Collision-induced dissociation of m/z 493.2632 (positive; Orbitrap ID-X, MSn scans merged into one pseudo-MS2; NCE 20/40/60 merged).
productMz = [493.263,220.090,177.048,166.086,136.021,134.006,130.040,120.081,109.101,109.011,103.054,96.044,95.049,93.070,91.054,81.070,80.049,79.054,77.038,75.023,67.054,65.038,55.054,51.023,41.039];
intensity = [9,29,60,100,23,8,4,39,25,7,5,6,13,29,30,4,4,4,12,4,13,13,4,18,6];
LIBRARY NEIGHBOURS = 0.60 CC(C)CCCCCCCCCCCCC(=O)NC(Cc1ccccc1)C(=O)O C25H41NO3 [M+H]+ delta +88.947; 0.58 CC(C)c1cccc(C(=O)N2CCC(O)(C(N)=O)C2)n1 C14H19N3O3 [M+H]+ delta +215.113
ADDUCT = [M+H]+
FORMULA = C28H36N4O2S
CLASS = Piperazines
NAME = Lurasidone
SMILES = O=C1C2C3CCC(C3)C2C(=O)N1CC1CCCCC1CN1CCN(c2nsc3ccccc23)CC1
